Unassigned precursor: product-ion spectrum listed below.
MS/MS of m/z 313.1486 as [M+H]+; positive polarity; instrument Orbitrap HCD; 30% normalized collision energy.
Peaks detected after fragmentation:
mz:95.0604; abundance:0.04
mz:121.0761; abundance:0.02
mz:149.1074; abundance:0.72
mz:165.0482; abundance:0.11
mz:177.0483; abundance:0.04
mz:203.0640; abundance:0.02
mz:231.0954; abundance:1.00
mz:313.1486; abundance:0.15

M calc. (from [M+H]+): 313.1486 - 1.0073 = 312.1413 Da
16 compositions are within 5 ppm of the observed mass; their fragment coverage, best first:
C17H20N4S +1.5 ppm, 100%
C14H21FN4OS -2.2 ppm, 100%
C16H22ClFN2O +2.7 ppm, 100%
Rather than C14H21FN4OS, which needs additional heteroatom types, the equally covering C17H20N4S is selected (+1.5 ppm, RDBE 10).
Peak-by-peak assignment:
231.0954 C13H15N2S+, loss of C4H6N2
177.0483 C9H9N2S+, loss of C8H12N2
165.0482 C8H9N2S+, loss of C9H12N2
149.1074 C9H13N2+, loss of C8H8N2S
95.0604 C5H7N2+, loss of C12H14N2S
Cleavage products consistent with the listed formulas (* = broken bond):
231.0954 *C1CCCCN1c1nc2c(C)cccc2s1
177.0483 *CN(*)c1nc2c(C)cccc2s1
165.0482 *N(*)c1nc2c(C)cccc2s1
149.1074 *CCCCC(*)c1cnn(C)c1
Our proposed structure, Cc1cccc2sc(N3CCCCC3c3cnn(C)c3)nc12, matches the formula C17H20N4S.
